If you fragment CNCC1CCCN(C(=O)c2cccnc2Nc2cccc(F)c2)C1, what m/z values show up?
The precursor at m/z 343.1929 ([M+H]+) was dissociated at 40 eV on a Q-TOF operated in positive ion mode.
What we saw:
ProductMz, RelativeIntensity, label
215.062, 100, C12H8FN2O+
129.139, 6, C7H17N2+
98.097, 6, C6H12N+
CCS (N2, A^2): 174.8
